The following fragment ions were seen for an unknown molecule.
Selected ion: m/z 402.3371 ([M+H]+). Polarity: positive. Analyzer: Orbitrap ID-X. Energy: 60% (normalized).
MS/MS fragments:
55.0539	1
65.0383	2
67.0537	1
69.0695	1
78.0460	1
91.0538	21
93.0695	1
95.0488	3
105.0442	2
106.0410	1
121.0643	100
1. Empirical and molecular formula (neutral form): C26H43NO2
2. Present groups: amide; methoxy; benzene ring; long alkyl chain
3. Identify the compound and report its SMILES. CCCCCCCCC=CCCCCCCCC(=O)NCc1cccc(OC)c1
4. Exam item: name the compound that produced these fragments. (9Z)-N-[(3-Methoxyphenyl)methyl]-9-octadecenamide
